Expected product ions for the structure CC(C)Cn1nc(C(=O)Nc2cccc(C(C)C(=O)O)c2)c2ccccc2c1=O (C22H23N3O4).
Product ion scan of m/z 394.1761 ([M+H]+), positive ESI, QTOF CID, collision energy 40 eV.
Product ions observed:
130.0291 1000 (C8H4NO+)
173.0349 545 (C9H5N2O2+)
229.0976 467 (C13H13N2O2+)
145.0400 445 (C8H5N2O+)
292.1082 262 (C17H14N3O2+)
159.0556 150 (C9H7N2O+)
147.0559 109 (C8H7N2O+)
348.1709 91 (C21H22N3O2+)
Collision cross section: 199.5
